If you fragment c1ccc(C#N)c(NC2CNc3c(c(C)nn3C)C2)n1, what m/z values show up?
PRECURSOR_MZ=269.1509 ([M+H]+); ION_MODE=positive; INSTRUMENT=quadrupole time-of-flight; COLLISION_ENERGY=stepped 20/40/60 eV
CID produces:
[80.050, 37] = C5H6N+;
[83.061, 53];
[103.029, 30] = C6H3N2+;
[106.065, 49] = C7H8N+;
[107.063, 48];
[109.076, 71] = C6H9N2+;
[118.053, 31] = C7H6N2+;
[121.076, 28] = C7H9N2+;
[124.087, 110] = C6H10N3+;
[133.076, 53] = C8H9N2+;
[134.072, 118] = C7H8N3+;
[144.056, 45] = C8H6N3+;
[150.103, 418] = C8H12N3+;
[158.072, 29] = C9H8N3+;
[269.152, 1000] = C14H17N6+
